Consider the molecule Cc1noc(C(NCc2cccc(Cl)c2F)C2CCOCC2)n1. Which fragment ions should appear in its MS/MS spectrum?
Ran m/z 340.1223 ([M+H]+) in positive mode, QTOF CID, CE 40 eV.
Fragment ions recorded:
97.065: 16 [C6H9O+]
143.007: 100 [C7H5ClF+]
256.091: 26 [C13H16ClFNO+]
CCS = 173.3
